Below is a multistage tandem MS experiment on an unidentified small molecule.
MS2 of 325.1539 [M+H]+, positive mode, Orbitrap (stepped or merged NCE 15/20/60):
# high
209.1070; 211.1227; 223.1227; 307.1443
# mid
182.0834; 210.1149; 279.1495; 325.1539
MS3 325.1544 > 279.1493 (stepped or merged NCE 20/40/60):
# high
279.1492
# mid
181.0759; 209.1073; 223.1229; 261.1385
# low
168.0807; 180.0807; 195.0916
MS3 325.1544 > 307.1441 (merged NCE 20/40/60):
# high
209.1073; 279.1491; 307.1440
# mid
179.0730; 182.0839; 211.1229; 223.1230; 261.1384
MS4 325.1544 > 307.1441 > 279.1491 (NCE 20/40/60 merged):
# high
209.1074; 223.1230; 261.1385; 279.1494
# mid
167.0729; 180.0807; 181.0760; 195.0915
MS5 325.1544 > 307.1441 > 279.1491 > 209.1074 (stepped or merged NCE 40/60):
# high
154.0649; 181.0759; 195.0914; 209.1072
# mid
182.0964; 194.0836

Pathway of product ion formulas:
C19H21N2O3+ -(CH2O2)-> C18H19N2O+
C19H21N2O3+ -(H2O)-> C19H19N2O2+ -(CO)-> C18H19N2O+ -(C4H6O)-> C14H13N2+
1. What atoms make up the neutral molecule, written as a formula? C19H20N2O3
2. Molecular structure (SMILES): c12ccc(NC(=O)CCCC(=O)O)cc1c1ccccc1n2CC
